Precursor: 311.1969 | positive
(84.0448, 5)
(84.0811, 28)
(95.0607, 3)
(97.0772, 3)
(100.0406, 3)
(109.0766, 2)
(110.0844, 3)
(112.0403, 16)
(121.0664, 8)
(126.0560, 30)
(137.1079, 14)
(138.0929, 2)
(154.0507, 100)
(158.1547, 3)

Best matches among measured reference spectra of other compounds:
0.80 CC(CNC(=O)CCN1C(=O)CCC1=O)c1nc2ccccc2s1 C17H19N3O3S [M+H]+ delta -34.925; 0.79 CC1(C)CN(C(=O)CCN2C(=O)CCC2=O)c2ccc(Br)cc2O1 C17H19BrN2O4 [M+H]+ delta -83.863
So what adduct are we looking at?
[M+H]+
Anyone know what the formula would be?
C16H26N2O4
For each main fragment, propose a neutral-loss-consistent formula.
154.0507 C7H8NO3+, 137.1079 C8H13N2+, 126.0560 C6H8NO2+, 112.0403 C5H6NO2+, 84.0811 C5H10N+
Molecular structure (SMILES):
CC(C)COC1CCN(C(=O)CCN2C(=O)CCC2=O)CC1
Instrument:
Bruker timsTOF Pro 2
CE:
40 eV
CCS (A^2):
179.3
